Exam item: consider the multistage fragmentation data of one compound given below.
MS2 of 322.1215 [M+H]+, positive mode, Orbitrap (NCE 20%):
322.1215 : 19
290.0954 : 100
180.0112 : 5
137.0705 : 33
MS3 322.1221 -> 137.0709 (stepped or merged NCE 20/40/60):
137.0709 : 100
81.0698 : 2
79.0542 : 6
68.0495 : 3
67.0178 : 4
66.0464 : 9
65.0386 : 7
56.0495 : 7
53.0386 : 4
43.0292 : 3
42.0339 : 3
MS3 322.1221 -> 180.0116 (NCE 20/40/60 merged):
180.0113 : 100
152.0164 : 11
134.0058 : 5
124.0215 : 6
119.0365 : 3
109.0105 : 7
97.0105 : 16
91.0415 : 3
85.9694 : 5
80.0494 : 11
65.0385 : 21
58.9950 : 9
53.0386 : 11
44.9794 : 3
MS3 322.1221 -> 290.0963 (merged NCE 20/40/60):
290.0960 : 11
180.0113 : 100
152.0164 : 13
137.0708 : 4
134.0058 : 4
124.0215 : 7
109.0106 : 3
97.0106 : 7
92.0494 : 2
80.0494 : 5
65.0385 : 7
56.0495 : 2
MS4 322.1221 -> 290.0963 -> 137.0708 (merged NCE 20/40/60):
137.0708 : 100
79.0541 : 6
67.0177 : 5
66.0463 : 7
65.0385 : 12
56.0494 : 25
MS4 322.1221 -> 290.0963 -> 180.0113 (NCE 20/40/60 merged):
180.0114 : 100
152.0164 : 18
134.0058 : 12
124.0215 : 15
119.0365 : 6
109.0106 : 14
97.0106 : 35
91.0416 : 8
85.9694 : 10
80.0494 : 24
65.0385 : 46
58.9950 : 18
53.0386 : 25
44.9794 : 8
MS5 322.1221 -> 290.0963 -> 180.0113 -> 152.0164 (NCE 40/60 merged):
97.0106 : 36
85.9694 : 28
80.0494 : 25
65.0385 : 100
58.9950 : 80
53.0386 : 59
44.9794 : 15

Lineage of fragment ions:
C15H20N3O3S+ -(C8H11NO2S)-> C7H9N2O+
C15H20N3O3S+ -(C7H14N2O)-> C8H6NO2S+
C15H20N3O3S+ -(CH4O)-> C14H16N3O2S+ -(C7H7NOS)-> C7H9N2O+
C15H20N3O3S+ -(CH4O)-> C14H16N3O2S+ -(C6H10N2)-> C8H6NO2S+ -(CO)-> C7H6NOS+
Neutral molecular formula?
C15H19N3O3S
Structure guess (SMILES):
COC(=O)c1c(NC(=O)c2c(C)nn(C)c2C)sc(C)c1C
Compound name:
methyl 4,5-dimethyl-2-{[(1,3,5-trimethyl-1H-pyrazol-4-yl)carbonyl]amino}-3-thiophenecarboxylate
